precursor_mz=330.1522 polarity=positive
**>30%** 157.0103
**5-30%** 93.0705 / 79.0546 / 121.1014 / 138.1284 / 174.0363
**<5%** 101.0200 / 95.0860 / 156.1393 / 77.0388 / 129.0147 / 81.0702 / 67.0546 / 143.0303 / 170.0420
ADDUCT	[M+H]+
FORMULA	C16H21F2NO4
DIAGNOSTIC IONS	77.0388 = phenyl
GROUPS	amide, phenol, alcohol, benzene ring, aryl fluoride
SMILES	O=C(NC(CO)C(O)C1CCCCC1)c1ccc(O)c(F)c1F
NAME	N-(1-cyclohexyl-1,3-dihydroxypropan-2-yl)-2,3-difluoro-4-hydroxybenzamide
INSTRUMENT	Bruker timsTOF Pro 2
COLLISION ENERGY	40 eV
CCS	175.4
